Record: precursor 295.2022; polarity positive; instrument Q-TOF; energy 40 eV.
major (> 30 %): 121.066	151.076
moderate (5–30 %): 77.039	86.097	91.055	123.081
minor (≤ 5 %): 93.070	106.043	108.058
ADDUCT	[M+H]+
FORMULA	C16H26N2O3
FRAGMENTS	151.076 C9H11O2+; 123.081 C8H11O+; 121.066 C8H9O+; 91.055 C7H7+; 86.097 C5H12N+; 77.039 C6H5+
DIAGNOSTIC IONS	91.055 = benzyl/tropylium, 77.039 = phenyl
GROUPS	amide; methoxy; primary amine; benzene ring
NAME	(2S)-2-amino-N-[(2,5-dimethoxyphenyl)methyl]-N,3,3-trimethylbutanamide
SMILES	COc1ccc(OC)c(CN(C)C(=O)C(N)C(C)(C)C)c1
